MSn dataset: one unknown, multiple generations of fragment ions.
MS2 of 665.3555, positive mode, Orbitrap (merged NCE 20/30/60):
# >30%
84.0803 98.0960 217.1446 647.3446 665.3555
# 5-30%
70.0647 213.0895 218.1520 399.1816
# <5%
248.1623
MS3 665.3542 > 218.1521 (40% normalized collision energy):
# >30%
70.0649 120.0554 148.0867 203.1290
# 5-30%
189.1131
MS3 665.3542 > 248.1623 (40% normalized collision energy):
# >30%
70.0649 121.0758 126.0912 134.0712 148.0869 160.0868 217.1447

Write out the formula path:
C37H45N8O4+ -(C25H27N4O4)-> C12H18N4+
Q: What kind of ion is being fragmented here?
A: [M+H]+
Q: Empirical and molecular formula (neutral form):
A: C37H44N8O4
Q: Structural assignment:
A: CC1CN(C2COC2)CCN1c1ccc(Nc2cc(-c3ccnc(N4CCn5c(cc6c5CC(C)(C)C6)C4=O)c3CO)cn(C)c2=O)nc1
Q: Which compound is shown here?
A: Fenebrutinib
